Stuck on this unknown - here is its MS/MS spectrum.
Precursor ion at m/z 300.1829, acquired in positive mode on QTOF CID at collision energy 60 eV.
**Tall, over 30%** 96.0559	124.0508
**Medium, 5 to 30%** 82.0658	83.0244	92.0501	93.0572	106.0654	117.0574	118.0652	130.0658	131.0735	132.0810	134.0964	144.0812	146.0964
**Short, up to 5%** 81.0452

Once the [M+H]+ adduct is accounted for, M = 300.1829 - 1.0073 = 299.1756 Da.
With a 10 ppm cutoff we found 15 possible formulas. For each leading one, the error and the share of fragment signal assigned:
C13H22FN5O2 -0.4 ppm, 92%
C14H26N3O2P -2.1 ppm, 92%
C15H26ClN3O -2.7 ppm, 70%
C16H21N5O +3.4 ppm, 100%
C13H25N5OS -7.9 ppm, 92%
Best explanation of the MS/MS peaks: C16H21N5O (+3.4 ppm, RDBE 9).
Fragment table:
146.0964 C10H12N+, loss of C6H10N4O
132.0810 C9H10N+, loss of C7H12N4O
124.0508 C5H6N3O+, loss of C11H16N2
117.0574 C8H7N+, loss of C8H15N4O
96.0559 C4H6N3+, loss of C12H16N2O
93.0572 C6H7N+, loss of C10H15N4O
92.0501 C6H6N+, loss of C10H16N4O
Annotation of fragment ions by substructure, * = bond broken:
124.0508 *C(=O)Nc1ccnn1C
96.0559 *Nc1ccnn1C
93.0572 *Cc1cccnc1
92.0501 *Cc1cccnc1
Identified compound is N-(1-methyl-1H-pyrazol-5-yl)-4-[(pyridin-3-yl)methyl]piperidine-1-carboxamide; C16H21N5O; Cn1nccc1NC(=O)N1CCC(Cc2cccnc2)CC1
